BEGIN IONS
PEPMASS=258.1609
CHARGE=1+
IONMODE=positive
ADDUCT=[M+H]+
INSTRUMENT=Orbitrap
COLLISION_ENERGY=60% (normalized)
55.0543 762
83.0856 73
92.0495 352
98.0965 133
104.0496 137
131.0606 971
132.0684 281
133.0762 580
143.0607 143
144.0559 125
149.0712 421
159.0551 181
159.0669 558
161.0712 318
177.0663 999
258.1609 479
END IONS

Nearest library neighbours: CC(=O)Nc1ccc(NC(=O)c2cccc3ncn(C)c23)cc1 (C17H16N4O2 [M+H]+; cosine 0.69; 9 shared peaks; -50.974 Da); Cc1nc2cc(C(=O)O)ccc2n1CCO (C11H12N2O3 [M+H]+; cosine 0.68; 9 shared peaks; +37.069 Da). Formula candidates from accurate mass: C7H21ClFN7 (+2.0 ppm), C15H19N3O (+3.2 ppm), C13H24NO2P (-3.3 ppm), C14H24ClNO (-4.0 ppm); 5 CHNOPSFCl formulas within 5 ppm. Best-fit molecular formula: C15H19N3O. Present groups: amide; benzene ring; piperidine; imidazole. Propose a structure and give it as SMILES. CC1CCCN(C(=O)c2cccc3ncn(C)c23)C1.
